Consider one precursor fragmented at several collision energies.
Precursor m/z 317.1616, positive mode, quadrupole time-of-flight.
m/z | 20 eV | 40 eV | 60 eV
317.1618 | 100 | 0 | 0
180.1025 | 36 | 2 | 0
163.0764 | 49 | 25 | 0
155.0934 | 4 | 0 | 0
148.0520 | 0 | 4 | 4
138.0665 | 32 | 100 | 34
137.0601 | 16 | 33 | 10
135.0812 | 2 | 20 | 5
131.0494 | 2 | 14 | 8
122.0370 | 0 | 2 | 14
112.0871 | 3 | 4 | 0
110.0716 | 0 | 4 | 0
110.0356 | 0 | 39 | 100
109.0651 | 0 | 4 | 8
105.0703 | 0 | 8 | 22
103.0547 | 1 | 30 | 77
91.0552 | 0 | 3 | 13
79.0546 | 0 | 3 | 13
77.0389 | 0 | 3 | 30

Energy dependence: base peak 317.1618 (C16H21N4O3+) at low CE -> 110.0356 (C4H4N3O+) at high CE.
Q: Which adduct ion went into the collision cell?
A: [M+H]+
Q: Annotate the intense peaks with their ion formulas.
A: 180.1025 C10H14NO2+, 163.0764 C10H11O2+, 138.0665 C6H8N3O+, 137.0601 C8H9O2+, 135.0812 C9H11O+, 131.0494 C9H7O+, 110.0356 C4H4N3O+, 105.0703 C8H9+
Q: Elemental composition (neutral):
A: C16H20N4O3
Q: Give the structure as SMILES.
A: CCn1cc(NC(=O)NC2COc3c(cccc3OC)C2)cn1
